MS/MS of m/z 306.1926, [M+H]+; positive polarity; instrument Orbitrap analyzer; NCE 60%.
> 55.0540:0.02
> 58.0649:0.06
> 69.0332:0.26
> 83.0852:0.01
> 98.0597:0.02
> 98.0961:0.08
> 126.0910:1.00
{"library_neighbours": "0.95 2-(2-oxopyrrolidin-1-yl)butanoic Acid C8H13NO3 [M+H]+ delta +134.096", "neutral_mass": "305.1852", "candidate_formulas": "C15H23N5O2 (+0.5 ppm), C14H27NO6 (+4.9 ppm), C13H28N3O3P (-4.9 ppm); 7 CHNOPSFCl formulas within 5 ppm", "formula": "C15H23N5O2", "rdbe": "7", "smiles": "CCC(C(=O)N1CC(n2nc(C)nc2C)C1)N1CCCC1=O"}
